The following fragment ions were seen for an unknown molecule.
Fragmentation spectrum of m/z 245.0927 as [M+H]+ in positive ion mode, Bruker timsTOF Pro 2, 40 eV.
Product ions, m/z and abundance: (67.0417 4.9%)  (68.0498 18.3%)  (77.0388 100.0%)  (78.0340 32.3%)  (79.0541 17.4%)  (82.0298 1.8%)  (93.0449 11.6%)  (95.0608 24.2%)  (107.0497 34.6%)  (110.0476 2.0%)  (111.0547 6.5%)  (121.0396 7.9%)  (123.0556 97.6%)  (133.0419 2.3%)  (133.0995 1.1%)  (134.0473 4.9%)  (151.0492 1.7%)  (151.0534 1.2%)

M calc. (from [M+H]+): 245.0927 - 1.0073 = 244.0854 Da
Tolerance 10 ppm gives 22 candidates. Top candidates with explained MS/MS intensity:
C10H13FN2O4 -2.1 ppm, 99%
C13H12N2O3 +2.6 ppm, 99%
C8H13ClN6O +6.1 ppm, 99%
Coverage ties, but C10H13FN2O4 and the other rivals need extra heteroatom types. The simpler C13H12N2O3 is right (+2.6 ppm; RDBE 9).
Observed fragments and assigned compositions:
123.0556 C6H7N2O+, loss of C7H6O2
107.0497 C7H7O+, loss of C6H6N2O2
95.0608 C5H7N2+, loss of C8H6O3
79.0541 C6H7+, loss of C7H6N2O3
78.0340 C5H4N+, loss of C8H9NO3
77.0388 C6H5+, loss of C7H8N2O3; phenyl
68.0498 C4H6N+, loss of C9H7NO3
Substructures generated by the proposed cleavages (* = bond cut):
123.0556 *C(=O)Nc1cccnc1*
107.0497 *COc1ccccc1
95.0608 *Nc1cccnc1*
79.0541 *c1ccccc1
The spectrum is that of N-(2-hydroxypyridin-3-yl)-2-phenoxyacetamide, C13H12N2O3, SMILES O=C(COc1ccccc1)Nc1cccnc1O.
